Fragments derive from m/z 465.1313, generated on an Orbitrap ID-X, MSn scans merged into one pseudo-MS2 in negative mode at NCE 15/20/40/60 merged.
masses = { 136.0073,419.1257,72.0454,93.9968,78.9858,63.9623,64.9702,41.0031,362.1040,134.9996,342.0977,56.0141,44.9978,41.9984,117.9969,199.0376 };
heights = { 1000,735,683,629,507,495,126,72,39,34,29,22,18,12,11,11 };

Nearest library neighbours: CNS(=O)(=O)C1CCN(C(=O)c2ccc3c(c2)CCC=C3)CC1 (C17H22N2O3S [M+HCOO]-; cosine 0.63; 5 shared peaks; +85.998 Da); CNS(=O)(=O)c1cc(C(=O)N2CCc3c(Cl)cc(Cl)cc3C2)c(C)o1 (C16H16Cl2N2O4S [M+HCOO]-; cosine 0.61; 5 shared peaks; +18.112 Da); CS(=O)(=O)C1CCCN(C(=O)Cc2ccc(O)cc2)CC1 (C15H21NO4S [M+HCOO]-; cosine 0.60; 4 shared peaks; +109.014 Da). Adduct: [M+HCOO]-. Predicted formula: C18H23F3N2O4S. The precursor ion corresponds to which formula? C19H24F3N2O6S-. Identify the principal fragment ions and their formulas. 419.1257 C18H22F3N2O4S-, 136.0073 C3H6NO3S-, 72.0454 C3H6NO-. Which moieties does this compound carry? amide; sulfone; benzene ring; piperidine; trifluoromethyl. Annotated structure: CNC(=O)CS(=O)(=O)C1CCN(C(=O)CCc2ccc(C(F)(F)F)cc2)CC1.
